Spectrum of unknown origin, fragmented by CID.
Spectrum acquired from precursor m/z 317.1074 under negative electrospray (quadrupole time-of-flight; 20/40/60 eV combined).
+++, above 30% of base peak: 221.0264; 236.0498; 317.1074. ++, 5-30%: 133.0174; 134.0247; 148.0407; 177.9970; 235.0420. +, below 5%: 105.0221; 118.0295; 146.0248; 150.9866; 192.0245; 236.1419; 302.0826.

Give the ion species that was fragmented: [M-H]-
What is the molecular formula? C15H18N4O2S
Functional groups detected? methoxy, nitrile, thioether, benzene ring
Please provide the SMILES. COc1ccc(-c2nnc(SC(C)CCC#N)[nH]2)c(OC)c1
